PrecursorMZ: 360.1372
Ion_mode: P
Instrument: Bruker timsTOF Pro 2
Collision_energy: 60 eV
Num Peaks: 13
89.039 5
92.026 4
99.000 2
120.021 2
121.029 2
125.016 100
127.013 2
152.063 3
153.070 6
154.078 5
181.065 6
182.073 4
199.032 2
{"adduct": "[M+H]+", "precursor_ion": "C20H23ClNO3+", "formula": "C20H22ClNO3", "rdbe": "10", "smiles": "CN(CC1CCOC1)C(=O)c1cccc(OCc2ccc(Cl)cc2)c1", "name": "3-[(4-chlorophenyl)methoxy]-N-methyl-N-[(oxolan-3-yl)methyl]benzamide"}
